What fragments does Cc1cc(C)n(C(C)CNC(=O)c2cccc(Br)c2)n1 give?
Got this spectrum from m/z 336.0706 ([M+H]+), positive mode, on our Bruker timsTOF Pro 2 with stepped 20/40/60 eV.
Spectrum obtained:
75.023=0.023 (C6H3+)
76.031=0.032 (C6H4+)
97.076=0.101 (C5H9N2+)
137.108=0.025 (C8H13N2+)
154.950=0.562 (C6H4Br+)
182.945=1.000 (C7H4BrO+)
240.003=0.673 (C10H11BrNO+)
336.072=0.247 (C15H19BrN3O+)
CCS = 171.8
